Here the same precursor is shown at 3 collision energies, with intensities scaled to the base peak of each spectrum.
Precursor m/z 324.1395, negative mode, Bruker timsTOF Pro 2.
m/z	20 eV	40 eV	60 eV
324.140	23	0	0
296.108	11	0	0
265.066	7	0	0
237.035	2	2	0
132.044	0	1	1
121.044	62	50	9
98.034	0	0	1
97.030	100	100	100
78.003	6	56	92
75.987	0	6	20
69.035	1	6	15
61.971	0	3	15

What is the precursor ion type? [M-H]-. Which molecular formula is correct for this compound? C15H23N3O3S. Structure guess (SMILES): CN(C)S(C)(=O)=NCc1ccc(NC(=O)C2(O)CCC2)cc1.
